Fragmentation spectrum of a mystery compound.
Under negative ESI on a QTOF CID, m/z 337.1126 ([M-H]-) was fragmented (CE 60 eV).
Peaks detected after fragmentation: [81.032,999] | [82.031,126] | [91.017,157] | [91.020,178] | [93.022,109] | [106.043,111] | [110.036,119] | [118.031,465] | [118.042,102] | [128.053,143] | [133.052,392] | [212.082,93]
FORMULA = C15H16F2N4O3
NAME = 5-[(2S,4R)-1-[(2,2-difluoro-1,3-dioxaindan-5-yl)methyl]-4-methoxypyrrolidin-2-yl]-1H-1,2,4-triazole
SMILES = COC1CC(c2ncn[nH]2)N(Cc2ccc3c(c2)OC(F)(F)O3)C1
